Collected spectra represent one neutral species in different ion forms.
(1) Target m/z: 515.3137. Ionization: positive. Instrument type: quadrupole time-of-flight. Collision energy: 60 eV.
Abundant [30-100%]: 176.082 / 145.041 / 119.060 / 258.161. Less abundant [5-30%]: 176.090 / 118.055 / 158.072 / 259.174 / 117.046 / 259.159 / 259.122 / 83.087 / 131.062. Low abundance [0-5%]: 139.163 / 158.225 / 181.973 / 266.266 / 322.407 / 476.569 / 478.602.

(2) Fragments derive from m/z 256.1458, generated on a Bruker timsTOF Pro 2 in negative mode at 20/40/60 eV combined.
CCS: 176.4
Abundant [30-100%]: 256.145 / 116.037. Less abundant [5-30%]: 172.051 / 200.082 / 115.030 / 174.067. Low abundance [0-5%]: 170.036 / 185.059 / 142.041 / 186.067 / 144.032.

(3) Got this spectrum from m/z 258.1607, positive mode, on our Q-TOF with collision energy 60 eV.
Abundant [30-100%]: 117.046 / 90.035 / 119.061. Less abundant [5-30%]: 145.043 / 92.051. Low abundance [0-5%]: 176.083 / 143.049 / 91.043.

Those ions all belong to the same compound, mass 257.1532 from 515.3137 as [2M+H]+; 257.1531 from 256.1458 as [M-H]-; 257.1534 from 258.1607 as [M+H]+.
Q: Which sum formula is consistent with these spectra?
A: C15H19N3O
Q: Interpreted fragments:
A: from the [M+H]+ precursor, 119.061 C7H7N2+; 117.046 C7H5N2+; 92.051 C6H6N+
Q: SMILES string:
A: CC(N(C)C(=O)c1ccc2[nH]cnc2c1)C1(C)CC1
